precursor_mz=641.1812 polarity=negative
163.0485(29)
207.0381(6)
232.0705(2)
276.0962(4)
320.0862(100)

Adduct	[2M-H]-
Neutral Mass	321.0936
Formula	C12H14F3N3O4
Precursor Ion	C24H27F6N6O8-
Rdbe	6
Groups	carboxylic acid; amide; morpholine; pyrazole; trifluoromethyl
Smiles	c1(C(F)(F)F)c(C(=O)N2CCOC(C(=O)O)C2)cnn1CC
Instrument	Bruker timsTOF Pro 2
Collision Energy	60 eV
Ccs	232.0
